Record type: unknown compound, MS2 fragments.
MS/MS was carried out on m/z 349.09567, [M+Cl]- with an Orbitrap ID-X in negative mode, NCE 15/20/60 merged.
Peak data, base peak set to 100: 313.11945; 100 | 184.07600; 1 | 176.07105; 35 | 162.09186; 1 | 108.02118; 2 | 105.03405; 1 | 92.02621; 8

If [M+Cl]- is correct, the neutral compound is 349.09567 - 34.9694 = 314.1263 Da.
With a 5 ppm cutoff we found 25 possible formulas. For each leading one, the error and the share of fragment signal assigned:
C17H18N2O4 -1.2 ppm, 100%
C12H19ClN6O2 +1.5 ppm, 99%
C11H19N6O3P +2.0 ppm, 100%
C10H18N8O2S -3.4 ppm, 99%
Fragment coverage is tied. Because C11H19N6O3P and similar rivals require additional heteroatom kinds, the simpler C17H18N2O4 is chosen (-1.2 ppm; RDBE 10).
Fragment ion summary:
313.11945 C17H17N2O4-, loss of hydrogen chloride (ClH)
176.07105 C10H10NO2-, loss of C7H8ClNO2
Fragment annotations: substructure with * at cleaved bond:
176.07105 *Oc1cccc(C(=O)NC(*)(C)C)c1
The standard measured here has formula C17H18N2O4 and structure c1(OCc2cccnc2)cccc(C(=O)NC(C)(C)C(=O)O)c1.
